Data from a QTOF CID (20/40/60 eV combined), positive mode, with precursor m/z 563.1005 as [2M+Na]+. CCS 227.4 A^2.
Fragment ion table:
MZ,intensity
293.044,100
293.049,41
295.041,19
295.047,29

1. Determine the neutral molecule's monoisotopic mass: 270.0560
2. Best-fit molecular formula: C15H11ClN2O
3. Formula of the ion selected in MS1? C30H22Cl2N4NaO2+
